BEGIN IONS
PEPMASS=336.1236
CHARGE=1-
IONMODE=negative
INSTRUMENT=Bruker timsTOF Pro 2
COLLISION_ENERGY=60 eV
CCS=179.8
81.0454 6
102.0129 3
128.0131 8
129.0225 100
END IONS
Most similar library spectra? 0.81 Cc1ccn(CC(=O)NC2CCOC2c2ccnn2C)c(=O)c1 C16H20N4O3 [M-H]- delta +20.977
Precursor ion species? [M-H]-
Monoisotopic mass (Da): 337.1306
Candidate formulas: C15H20ClN5O2 (+1.0 ppm), C10H21Cl2N9 (+3.5 ppm), C13H19N7O2S (-3.6 ppm), C9H20F4N5O2P (+5.3 ppm), C9H22ClF2N5O4 (-5.8 ppm); 56 CHNOPSFCl formulas within 10 ppm
What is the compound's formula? C15H20ClN5O2
Write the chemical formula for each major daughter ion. 129.0225 C5H6ClN2-, 81.0454 C4H5N2-
rdbe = 8
Structure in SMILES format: C(=O)(Cn1nc(C)c(Cl)c1C)NC1CCOC1c1ccnn1C
